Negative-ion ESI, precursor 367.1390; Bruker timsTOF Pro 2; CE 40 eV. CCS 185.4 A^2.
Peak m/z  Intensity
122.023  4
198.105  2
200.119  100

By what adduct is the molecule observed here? [M-H]-. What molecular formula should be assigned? C17H19F3N4O2. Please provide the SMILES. O=C(CC(=O)N1CCC(c2nc3ccccc3[nH]2)CC1)NCC(F)(F)F.
